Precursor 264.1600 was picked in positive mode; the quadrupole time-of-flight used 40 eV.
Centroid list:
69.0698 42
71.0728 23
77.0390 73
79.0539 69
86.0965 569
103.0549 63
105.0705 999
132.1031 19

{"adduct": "[M+H]+", "neutral_mass": "263.1521", "precursor_ion": "C15H22NO3+", "fragments": "105.0705 C8H9+, 86.0965 C5H12N+, 77.0390 C6H5+", "diagnostic_ions": "77.0390 = phenyl", "formula": "C15H21NO3", "rdbe": "6", "groups": "carboxylic acid, amide, benzene ring", "smiles": "Cc1ccccc1CC(=O)NC(C(=O)O)C(C)(C)C"}
